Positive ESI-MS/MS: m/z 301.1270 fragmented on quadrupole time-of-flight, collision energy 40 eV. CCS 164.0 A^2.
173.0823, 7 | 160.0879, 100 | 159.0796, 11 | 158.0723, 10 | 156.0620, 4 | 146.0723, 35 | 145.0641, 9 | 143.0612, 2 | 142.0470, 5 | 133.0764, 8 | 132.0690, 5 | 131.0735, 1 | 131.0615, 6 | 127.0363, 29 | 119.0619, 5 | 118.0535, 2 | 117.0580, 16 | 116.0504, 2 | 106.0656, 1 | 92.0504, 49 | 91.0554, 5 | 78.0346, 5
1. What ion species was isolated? [M+H]+
2. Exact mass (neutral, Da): 300.1187
3. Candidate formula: C16H14F2N4
4. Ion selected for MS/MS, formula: C16H15F2N4+
5. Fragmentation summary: 173.0823 C9H9N4+, 160.0879 C9H10N3+, 159.0796 C9H9N3+, 158.0723 C9H8N3+, 146.0723 C8H8N3+, 145.0641 C8H7N3+, 127.0363 C7H5F2+, 92.0504 C6H6N+
6. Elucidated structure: Fc1cccc(F)c1CNCc1ccc(-n2cccn2)nc1
7. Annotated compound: [(2,6-difluorophenyl)methyl]({[6-(1H-pyrazol-1-yl)pyridin-3-yl]methyl})amine
